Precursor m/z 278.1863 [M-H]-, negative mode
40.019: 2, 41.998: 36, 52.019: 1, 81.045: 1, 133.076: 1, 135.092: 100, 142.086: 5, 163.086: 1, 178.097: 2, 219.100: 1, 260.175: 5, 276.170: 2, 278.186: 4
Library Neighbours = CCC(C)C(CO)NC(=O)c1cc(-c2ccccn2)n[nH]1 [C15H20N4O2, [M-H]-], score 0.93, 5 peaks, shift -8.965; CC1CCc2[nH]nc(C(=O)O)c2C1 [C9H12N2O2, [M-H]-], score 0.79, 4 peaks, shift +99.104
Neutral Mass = 279.1947
Candidate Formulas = C10H26ClN7 (-0.9 ppm), C8H22FN9O (+1.6 ppm), C15H25N3O2 (-3.9 ppm), C13H24F3N3 (+4.8 ppm)
Formula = C15H25N3O2
Smiles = C(O)C(NC(=O)c1n[nH]c2c1CCCCC2)C(C)CC
Instrument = Orbitrap ID-X
Collision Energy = 45% (normalized)
